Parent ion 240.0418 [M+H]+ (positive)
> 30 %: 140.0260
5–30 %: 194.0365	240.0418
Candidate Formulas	C10H10NO4P (-0.9 ppm), C9H6FN3O4 (+1.2 ppm), C11H10ClNO3 (-1.7 ppm); 10 CHNOPSFCl formulas within 5 ppm
Formula	C11H10ClNO3
Precursor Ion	C11H11ClNO3+
Neutral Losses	CH2O2 (formic acid (or H2O + CO)) to 194.0365
Groups	carboxylic acid; lactam; benzene ring; aryl chloride
Smiles	O=C(O)C1CC(=O)N(c2ccccc2Cl)C1
Instrument	Orbitrap ID-X
Collision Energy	NCE 30
